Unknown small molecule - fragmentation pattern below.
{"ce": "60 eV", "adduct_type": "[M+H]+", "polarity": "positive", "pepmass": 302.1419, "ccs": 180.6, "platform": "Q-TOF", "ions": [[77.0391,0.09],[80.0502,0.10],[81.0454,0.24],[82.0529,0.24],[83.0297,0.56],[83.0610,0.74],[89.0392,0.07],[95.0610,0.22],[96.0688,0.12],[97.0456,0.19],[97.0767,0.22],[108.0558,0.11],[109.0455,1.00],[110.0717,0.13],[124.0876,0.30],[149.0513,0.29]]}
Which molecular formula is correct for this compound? C15H16FN5O. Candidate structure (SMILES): Cc1ccc(-c2noc(C(C)Nc3cnn(C)c3)n2)cc1F. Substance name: N-{1-[3-(3-fluoro-4-methylphenyl)-1,2,4-oxadiazol-5-yl]ethyl}-1-methyl-1H-pyrazol-4-amine.
